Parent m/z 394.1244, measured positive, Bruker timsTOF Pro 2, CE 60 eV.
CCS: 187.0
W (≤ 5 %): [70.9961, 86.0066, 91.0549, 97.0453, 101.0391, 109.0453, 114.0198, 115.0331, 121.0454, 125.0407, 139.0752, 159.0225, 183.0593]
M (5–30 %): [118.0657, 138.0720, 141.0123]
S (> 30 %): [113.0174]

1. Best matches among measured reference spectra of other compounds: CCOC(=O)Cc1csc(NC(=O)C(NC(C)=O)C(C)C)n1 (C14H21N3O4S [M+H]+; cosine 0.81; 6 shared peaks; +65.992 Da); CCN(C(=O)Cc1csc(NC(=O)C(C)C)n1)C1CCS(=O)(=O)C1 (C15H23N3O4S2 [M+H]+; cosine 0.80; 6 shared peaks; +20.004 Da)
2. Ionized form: [M+H]+
3. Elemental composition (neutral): C18H20FN3O4S
4. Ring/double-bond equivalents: 10
5. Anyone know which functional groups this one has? carboxylic acid; amide; benzene ring; thiazole; aryl fluoride
6. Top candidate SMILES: O=C(Cc1csc(NC(=O)C(C)C)n1)NC(Cc1ccc(F)cc1)C(=O)O
